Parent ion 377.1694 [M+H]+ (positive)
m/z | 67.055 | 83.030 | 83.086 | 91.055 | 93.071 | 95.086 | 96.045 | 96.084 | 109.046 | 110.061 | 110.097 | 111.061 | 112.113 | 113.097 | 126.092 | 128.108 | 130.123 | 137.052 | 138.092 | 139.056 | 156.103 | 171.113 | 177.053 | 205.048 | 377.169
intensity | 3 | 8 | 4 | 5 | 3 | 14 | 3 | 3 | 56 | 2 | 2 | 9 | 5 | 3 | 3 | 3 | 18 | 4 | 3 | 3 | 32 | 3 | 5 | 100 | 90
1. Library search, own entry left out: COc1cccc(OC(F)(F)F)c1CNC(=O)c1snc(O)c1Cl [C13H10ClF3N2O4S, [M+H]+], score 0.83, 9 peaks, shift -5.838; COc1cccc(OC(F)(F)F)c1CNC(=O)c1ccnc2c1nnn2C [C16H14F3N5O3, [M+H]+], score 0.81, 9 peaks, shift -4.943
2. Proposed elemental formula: C17H23F3N2O4
3. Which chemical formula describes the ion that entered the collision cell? C17H24F3N2O4+
4. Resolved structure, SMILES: COc1cccc(OC(F)(F)F)c1CNC(=O)N1CC(C)C(C)(CO)C1
5. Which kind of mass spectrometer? Bruker timsTOF Pro 2
6. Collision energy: stepped 20/40/60 eV
7. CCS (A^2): 183.1
